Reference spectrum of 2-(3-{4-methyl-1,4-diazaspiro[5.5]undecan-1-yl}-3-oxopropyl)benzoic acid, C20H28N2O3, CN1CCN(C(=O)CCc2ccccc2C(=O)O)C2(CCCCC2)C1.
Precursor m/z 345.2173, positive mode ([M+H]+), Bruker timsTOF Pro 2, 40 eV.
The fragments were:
mz:
95.086 103.054 126.128 131.049 133.065 149.060 152.144 158.061 159.045 169.170 174.092 202.087 220.098 234.114
norm. int.:
4 5 7 35 2 8 5 4 15 20 7 100 14 6
assignment:
[C7H11+] [C8H7+] [C8H16N+] [C9H7O+] [C9H9O+] [C9H9O2+] [C10H18N+] [C10H8NO+] [C10H7O2+] [C10H21N2+] [C11H12NO+] [C12H12NO2+] [C12H14NO3+] [C13H16NO3+]
